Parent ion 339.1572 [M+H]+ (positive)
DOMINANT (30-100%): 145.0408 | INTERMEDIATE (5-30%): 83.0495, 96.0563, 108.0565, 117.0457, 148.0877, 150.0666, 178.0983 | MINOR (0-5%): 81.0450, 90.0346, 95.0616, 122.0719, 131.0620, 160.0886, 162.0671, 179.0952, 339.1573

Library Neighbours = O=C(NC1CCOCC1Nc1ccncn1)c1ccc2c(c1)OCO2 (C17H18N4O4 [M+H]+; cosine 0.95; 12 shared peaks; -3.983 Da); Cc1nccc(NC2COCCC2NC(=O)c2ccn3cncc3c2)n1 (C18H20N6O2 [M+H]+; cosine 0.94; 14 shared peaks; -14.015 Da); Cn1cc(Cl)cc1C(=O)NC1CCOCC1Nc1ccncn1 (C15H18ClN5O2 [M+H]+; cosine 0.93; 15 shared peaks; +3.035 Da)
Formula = C17H18N6O2
Precursor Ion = C17H19N6O2+
Smiles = O=C(NC1CCOCC1Nc1ccncn1)c1ccn2cncc2c1
Instrument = Bruker timsTOF Pro 2
Collision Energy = 40 eV
Ccs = 189.2
